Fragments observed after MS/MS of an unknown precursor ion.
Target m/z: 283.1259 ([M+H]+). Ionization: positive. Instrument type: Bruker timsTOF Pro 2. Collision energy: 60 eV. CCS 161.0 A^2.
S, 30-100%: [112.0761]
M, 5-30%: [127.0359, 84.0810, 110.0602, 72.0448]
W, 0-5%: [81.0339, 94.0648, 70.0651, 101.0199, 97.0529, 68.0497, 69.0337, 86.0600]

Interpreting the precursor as [M+H]+ gives M = 283.1259 - 1.0073, i.e. 282.1186 Da.
formula_candidates=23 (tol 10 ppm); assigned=C14H16F2N2O2; error=+2.3 ppm; rdbe=7
Given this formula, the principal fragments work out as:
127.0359 C7H5F2+, loss of C7H12N2O2
112.0761 C6H10NO+, loss of C8H7F2NO
110.0602 C6H8NO+, loss of C8H9F2NO
94.0648 C6H8N+, loss of C8H9F2NO2
84.0810 C5H10N+, loss of C9H7F2NO2; tetrahydropyridinium (piperidine type)
81.0339 C5H5O+, loss of C9H12F2N2O
72.0448 C3H6NO+, loss of C11H11F2NO
These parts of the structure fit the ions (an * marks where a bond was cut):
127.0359 *Cc1cccc(F)c1F
112.0761 *C1CCN(C)C(=O)C1
110.0602 *C1CCN(C)C(=O)C1
The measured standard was 2-(2,3-difluorophenyl)-N-(1-methyl-2-oxopiperidin-4-yl)acetamide (C14H16F2N2O2), SMILES c1(F)cccc(CC(=O)NC2CCN(C)C(=O)C2)c1F.
